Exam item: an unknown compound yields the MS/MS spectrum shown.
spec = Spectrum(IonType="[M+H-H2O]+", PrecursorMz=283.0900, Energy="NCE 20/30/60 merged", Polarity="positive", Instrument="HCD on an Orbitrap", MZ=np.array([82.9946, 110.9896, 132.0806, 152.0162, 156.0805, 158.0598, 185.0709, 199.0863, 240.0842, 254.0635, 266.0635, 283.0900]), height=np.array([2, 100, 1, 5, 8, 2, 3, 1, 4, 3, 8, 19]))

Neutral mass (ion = [M+H-H2O]+): 283.0900 + 17.0033 = 300.0933 Da.
Candidates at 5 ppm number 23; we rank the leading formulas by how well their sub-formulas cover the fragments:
C16H16N2O2S +0.1 ppm, 99%
C7H18FN6O2PS -0.2 ppm, 99%
C13H17FN2O3S -3.7 ppm, 88%
C8H18ClFN6OS -0.8 ppm, 17%
Parsimony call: C16H16N2O2S (+0.1 ppm, RDBE 10) beats C7H18FN6O2PS, which covers the fragments equally but needs more heteroatom kinds.
With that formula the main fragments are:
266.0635 C16H12NOS+, loss of ammonia (H3N)
185.0709 C11H9N2O+, loss of C5H6S
156.0805 C11H10N+, loss of C5H5NOS
152.0162 C7H6NOS+, loss of C9H9N
110.9896 C5H3OS+, loss of C11H12N2
Observed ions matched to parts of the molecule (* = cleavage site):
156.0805 *CC(*)c1ccc2c(ccn2C)c1
152.0162 *C(*)CNC(=O)c1ccsc1
110.9896 *C(=O)c1ccsc1
Formula C16H16N2O2S - structure Cn1ccc2cc(C(O)CNC(=O)c3ccsc3)ccc21.
